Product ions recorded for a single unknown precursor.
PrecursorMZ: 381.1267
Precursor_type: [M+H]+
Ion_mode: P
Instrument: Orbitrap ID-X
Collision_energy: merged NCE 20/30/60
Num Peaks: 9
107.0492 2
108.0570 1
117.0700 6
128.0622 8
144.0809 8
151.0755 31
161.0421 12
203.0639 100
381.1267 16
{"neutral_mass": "380.1195", "precursor_ion": "C21H21N2O3S+", "fragments": "203.0639 C11H11N2S+; 151.0755 C9H11O2+; 117.0700 C9H9+", "formula": "C21H20N2O3S", "rdbe": "13", "class": "Organoheterocyclic compounds > Naphthothiazoles", "groups": "amide, methoxy, benzene ring, thiazole", "smiles": "c1(OC)cc(CC(=O)Nc2nc3c(s2)CCc2ccccc2-3)ccc1OC"}
